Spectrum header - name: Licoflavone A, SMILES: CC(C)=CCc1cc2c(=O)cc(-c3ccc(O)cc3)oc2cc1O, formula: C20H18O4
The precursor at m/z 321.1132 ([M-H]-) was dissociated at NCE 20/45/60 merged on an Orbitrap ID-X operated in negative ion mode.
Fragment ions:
117.0341 | 135 <C8H5O->; 237.0546 | 29 <C15H9O3->; 265.0490 | 29 <C16H9O4->; 266.0573 | 286 <C16H10O4->; 321.1118 | 999 <C20H17O4->
